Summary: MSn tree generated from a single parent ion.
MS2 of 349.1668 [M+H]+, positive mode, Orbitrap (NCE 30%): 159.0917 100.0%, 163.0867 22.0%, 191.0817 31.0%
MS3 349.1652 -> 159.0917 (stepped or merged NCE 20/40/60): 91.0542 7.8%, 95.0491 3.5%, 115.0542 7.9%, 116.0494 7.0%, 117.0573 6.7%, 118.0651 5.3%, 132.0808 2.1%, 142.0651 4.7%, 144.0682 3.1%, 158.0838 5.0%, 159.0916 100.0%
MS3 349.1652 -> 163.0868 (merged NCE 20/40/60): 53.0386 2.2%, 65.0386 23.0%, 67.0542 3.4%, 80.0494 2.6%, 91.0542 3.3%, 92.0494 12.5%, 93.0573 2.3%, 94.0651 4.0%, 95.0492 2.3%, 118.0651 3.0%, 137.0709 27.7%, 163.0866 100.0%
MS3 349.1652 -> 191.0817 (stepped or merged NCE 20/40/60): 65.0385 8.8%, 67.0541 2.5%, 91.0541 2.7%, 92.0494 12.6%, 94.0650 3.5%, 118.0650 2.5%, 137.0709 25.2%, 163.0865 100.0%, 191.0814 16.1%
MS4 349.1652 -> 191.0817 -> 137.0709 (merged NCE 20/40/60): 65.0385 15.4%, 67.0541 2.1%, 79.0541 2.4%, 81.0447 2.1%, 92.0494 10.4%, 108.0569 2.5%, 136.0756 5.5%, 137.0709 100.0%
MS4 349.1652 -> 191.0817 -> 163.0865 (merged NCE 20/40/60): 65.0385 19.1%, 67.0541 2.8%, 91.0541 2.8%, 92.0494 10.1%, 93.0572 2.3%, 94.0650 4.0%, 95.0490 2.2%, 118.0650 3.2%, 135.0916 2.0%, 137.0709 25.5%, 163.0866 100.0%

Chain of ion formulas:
C20H21N4O2+ -(C10H10N2O2)-> C10H11N2+
C20H21N4O2+ -(C11H10N2O)-> C9H11N2O+
C20H21N4O2+ -(C10H10N2)-> C10H11N2O2+ -(C3H2O)-> C7H9N2O+
C20H21N4O2+ -(C10H10N2)-> C10H11N2O2+ -(CO)-> C9H11N2O+
Formula	C20H20N4O2
Smiles	Cc1cc(NC(=O)C(C)n2nc3c(cc2=O)CCC3)c2ccccc2n1
